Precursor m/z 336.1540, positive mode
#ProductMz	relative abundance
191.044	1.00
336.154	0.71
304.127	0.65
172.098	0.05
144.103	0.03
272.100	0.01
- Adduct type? [M+H]+
- From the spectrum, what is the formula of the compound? C14H20F3N3O3
- Annotate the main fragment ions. 304.127 C13H17F3N3O2+, 191.044 C7H6F3N2O+, 172.098 C8H14NO3+
- Resolved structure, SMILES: COCC1CC(OC)CN1C(=O)c1cn(CC(F)(F)F)nc1C
- Instrument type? Bruker timsTOF Pro 2
- Energy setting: 20 eV
- CCS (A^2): 173.3
